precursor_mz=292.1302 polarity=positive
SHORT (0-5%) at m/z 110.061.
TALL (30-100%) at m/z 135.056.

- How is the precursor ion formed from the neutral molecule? [M+H]+
- Formula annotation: C14H17N3O4
- Peak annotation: 135.056 C7H7N2O+
- Canonical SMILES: Cc1cnccc1NC(=O)N1CC2COCC2(C(=O)O)C1
- Instrument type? Bruker timsTOF Pro 2
- Which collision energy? 40 eV
